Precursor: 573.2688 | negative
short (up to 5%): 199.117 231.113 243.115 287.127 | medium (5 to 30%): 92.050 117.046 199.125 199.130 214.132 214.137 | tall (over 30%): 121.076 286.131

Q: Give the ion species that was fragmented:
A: [2M-H]-
Q: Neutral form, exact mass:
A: 287.1382
Q: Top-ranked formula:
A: C14H17N5O2
Q: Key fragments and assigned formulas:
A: 286.131 C14H16N5O2-, 92.050 C6H6N-
Q: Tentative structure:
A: O=C(O)C1(NCc2nnnn2-c2ccccc2)CCCC1
Q: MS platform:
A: Bruker timsTOF Pro 2
Q: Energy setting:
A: 40 eV
Q: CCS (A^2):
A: 231.2
